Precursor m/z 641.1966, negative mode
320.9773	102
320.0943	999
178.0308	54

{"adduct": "[2M-H]-", "formula": "C16H16FNO5", "fragments": "320.0943 C16H15FNO5-, 178.0308 C9H5FNO2-", "smiles": "O=C(NCC1(C(=O)O)CCOCC1)c1cc2cc(F)ccc2o1", "instrument": "Bruker timsTOF Pro 2", "collision_energy": "20/40/60 eV combined", "ccs": "230.0"}
